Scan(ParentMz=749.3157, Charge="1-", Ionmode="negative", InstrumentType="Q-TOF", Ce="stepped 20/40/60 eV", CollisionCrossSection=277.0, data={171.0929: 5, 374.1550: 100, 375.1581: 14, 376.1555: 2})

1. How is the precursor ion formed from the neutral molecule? [2M-H]-
2. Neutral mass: 375.1617
3. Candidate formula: C19H25N3O3S
4. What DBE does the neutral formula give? 9
5. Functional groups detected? amide, sulfone, benzene ring, pyrazole
6. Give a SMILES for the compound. Cc1ccc(-c2cc(C(=O)NC3CCC(S(C)(=O)=O)CC3)[nH]n2)cc1C
